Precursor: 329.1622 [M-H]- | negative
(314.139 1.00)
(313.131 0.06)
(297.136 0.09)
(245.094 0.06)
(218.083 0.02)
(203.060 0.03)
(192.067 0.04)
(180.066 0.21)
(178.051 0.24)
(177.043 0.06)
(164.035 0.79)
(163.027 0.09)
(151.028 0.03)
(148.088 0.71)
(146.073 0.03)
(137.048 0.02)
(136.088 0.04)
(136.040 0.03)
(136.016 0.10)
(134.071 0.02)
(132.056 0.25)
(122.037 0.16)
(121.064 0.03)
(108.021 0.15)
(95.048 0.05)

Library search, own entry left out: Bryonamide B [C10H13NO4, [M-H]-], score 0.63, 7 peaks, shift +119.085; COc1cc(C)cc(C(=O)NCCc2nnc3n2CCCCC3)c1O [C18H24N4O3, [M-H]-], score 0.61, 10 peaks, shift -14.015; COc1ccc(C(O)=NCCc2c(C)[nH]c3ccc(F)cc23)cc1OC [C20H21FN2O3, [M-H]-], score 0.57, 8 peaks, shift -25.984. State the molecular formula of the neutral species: C17H22N4O3. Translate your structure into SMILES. COc1ccc(C(=O)N2CCCCC2c2n[nH]c(C)n2)cc1OC. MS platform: Bruker timsTOF Pro 2. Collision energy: 40 eV. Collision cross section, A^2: 192.6.
